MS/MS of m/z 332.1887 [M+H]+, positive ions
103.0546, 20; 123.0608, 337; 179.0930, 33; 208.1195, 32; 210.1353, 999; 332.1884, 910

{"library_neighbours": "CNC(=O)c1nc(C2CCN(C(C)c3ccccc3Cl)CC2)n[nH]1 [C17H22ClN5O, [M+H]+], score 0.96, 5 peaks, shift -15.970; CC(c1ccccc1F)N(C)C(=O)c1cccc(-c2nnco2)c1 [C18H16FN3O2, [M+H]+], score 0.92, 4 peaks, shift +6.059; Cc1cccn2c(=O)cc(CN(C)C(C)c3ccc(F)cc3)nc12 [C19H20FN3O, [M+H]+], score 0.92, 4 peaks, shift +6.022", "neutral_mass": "331.1808", "formula": "C17H22FN5O", "fragments": "210.1353 C9H16N5O+, 208.1195 C9H14N5O+, 179.0930 C8H11N4O+, 123.0608 C8H8F+", "groups": "amide, tertiary amine, benzene ring, piperidine, aryl fluoride", "smiles": "CNC(=O)c1nc(C2CCN(C(C)c3ccccc3F)CC2)n[nH]1", "instrument": "Bruker timsTOF Pro 2", "collision_energy": "20 eV", "ccs": "177.5"}
